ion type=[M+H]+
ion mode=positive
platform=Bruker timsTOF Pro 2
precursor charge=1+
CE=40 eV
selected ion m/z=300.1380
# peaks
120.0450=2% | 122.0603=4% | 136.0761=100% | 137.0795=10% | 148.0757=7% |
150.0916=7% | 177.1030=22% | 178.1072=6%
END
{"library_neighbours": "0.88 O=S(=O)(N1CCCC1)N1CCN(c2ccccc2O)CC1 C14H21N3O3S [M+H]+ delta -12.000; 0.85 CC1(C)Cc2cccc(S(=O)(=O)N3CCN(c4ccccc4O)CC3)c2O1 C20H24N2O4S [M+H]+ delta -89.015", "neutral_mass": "299.1304", "formula": "C13H21N3O3S", "fragments": "177.1030 C10H13N2O+, 150.0916 C9H12NO+, 148.0757 C9H10NO+, 136.0761 C8H10NO+, 122.0603 C7H8NO+", "smiles": "CCN(C)S(=O)(=O)N1CCN(c2cccc(O)c2)CC1", "name": "N-ethyl-4-(3-hydroxyphenyl)-N-methylpiperazine-1-sulfonamide"}
